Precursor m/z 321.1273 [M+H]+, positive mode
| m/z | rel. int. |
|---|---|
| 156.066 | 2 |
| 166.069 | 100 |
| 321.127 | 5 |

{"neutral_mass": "320.1195", "formula": "C16H20N2O3S", "fragments": "166.069 C9H12NS+", "smiles": "COCc1ccc(C(=O)NC2(c3nc(C)cs3)CCCC2)o1", "instrument": "Bruker timsTOF Pro 2", "collision_energy": "20 eV", "ccs": "176.0"}
